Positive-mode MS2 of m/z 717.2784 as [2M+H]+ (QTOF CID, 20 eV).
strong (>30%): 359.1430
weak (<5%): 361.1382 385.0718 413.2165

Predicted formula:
C19H22N2O3S
Formula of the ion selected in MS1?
C38H45N4O6S2+
